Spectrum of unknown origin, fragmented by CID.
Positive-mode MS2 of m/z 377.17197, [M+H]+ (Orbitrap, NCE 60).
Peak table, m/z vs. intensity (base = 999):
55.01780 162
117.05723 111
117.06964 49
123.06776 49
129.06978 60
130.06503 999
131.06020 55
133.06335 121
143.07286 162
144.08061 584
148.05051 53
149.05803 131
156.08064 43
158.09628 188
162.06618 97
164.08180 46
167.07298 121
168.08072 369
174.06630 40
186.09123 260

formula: C20H20N6O2
smiles: COc1ccc(NC(=O)CCCc2c[nH]c3ccccc23)cc1-n1cnnn1
